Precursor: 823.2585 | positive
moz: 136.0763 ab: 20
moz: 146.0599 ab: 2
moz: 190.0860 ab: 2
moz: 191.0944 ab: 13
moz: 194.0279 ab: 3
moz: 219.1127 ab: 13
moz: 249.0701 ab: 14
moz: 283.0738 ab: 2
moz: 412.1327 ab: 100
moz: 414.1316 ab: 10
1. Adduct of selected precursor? [2M+H]+
2. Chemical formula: C21H21N3O4S
3. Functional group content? lactam; methoxy; sulfonamide; benzene ring; pyridine
4. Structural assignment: c1cncc2cccc(S(=O)(=O)N(C)C3CCN(c4ccccc4OC)C3=O)c12
5. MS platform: Bruker timsTOF Pro 2
6. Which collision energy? 60 eV
7. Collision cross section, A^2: 278.5
